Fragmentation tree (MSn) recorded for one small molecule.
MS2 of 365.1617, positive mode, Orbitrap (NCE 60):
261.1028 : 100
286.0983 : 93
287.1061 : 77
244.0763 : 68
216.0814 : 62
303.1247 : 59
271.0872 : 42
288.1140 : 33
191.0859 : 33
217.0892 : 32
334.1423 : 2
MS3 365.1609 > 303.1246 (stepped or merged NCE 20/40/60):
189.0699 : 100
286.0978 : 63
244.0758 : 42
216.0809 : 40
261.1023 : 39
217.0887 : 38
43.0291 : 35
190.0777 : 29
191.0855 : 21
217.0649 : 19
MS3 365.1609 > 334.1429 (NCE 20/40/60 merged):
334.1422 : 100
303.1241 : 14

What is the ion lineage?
C20H21N4O3+ -(C2H6O2)-> C18H15N4O+
C20H21N4O3+ -(CH3O)-> C19H18N4O2+
- What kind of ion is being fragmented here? [M+H]+
- What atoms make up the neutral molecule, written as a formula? C20H20N4O3
- Identify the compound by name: N-methoxy-4-[5-[4-(N-methoxycarbamimidoyl)phenyl]furan-2-yl]benzenecarboximidamide
- Enter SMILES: CON=C(N)c1ccc(-c2ccc(-c3ccc(C(N)=NOC)cc3)o2)cc1
